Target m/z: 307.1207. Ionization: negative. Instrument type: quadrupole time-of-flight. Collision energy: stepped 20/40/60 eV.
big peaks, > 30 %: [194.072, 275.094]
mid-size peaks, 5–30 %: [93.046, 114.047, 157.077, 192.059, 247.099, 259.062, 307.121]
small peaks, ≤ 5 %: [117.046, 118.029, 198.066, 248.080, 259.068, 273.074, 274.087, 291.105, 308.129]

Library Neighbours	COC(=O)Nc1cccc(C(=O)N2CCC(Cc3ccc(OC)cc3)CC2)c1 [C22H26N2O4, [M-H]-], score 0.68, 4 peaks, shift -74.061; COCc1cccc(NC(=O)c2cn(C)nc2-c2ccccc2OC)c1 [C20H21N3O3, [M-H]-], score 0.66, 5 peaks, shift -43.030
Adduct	[M-H]-
Formula	C17H16N4O2
Fragments	275.094 C16H11N4O-; 259.062 C15H7N4O-; 247.099 C15H11N4-
Name	3-(2-methoxyphenyl)-1-methyl-N-(pyridin-4-yl)-1H-pyrazole-4-carboxamide
Smiles	c1c(C(=O)Nc2ccncc2)c(-c2ccccc2OC)nn1C
